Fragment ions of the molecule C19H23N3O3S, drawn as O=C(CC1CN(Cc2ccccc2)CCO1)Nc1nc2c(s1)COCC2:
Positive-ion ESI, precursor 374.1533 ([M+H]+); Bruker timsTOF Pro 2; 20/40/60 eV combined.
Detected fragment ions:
91.055   100.0 | 127.033   12.9 | 157.043   19.7 | 165.049   23.2 | 176.108   11.8 | 193.044   24.1 | 195.059   15.1 | 218.118   63.1 | 223.054   77.0 | 247.091   2.1 | 374.154   64.9
